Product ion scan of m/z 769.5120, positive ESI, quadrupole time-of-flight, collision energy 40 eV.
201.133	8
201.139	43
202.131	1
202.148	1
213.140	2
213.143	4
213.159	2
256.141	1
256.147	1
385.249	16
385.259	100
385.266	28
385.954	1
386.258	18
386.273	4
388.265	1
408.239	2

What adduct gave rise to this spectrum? [2M+H]+. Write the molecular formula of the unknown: C22H32N4O2. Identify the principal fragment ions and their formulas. 385.259 C22H33N4O2+, 201.139 C13H17N2+. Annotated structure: CCc1nn(-c2ccccc2)c(CC)c1CNC(=O)N1CC(C)C(C)(CO)C1.
